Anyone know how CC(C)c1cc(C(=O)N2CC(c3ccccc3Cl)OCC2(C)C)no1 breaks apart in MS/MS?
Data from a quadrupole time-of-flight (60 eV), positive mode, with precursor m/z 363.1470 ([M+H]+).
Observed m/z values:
strong (>30%): 125.016 [C7H6Cl+] 138.055 [C7H8NO2+]
medium (5-30%): 89.039 [C7H5+] 102.047 [C8H6+] 117.058 [C8H7N+] 152.027 [C8H7ClN+] 156.066 162.012 [C9H5ClN+]
weak (<5%): 91.055 [C7H7+] 101.039 [C8H5+] 116.050 [C8H6N+] 126.035 127.043 137.017 [C8H6Cl+] 180.022 [C9H7ClNO+] 192.045
